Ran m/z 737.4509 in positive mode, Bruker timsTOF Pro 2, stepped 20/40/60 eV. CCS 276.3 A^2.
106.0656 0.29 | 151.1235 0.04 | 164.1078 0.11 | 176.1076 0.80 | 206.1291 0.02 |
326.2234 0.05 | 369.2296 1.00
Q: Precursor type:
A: [2M+H]+
Q: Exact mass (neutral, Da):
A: 368.2212
Q: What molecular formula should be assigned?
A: C21H28N4O2
Q: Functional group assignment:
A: amide, urea, benzene ring, piperidine
Q: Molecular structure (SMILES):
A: CC(C)C(=O)Nc1ccc(CNC(=O)N2CCC(n3cccc3)CC2)cc1
Q: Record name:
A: N-{[4-(2-methylpropanamido)phenyl]methyl}-4-(1H-pyrrol-1-yl)piperidine-1-carboxamide
